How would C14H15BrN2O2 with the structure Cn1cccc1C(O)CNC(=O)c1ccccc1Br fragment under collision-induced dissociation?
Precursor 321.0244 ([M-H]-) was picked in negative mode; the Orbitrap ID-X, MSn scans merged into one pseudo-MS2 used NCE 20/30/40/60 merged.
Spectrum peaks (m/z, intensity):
S (30-100%) | 78.9182 165.0661
M (5-30%) | 41.9980 321.0233 44.9980
